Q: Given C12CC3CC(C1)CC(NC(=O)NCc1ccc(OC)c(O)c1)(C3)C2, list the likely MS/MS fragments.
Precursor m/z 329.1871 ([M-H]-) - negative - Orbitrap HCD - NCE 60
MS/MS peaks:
41.9981: 87, 108.0211: 6, 121.0289: 100, 137.0476: 80, 152.0712: 9, 193.1340: 18, 314.1631: 27
